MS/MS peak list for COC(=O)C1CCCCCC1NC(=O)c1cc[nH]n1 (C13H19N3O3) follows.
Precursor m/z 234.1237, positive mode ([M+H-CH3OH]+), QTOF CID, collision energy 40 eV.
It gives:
Ion m/z, rel. int., Ion
65.039, 4, C5H5+
67.055, 40, C5H7+
77.039, 5, C6H5+
91.055, 5, C7H7+
93.070, 18, C7H9+
95.024, 19, C4H3N2O+
95.086, 100, C7H11+
123.081, 21, C8H11O+
Collision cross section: 149.5
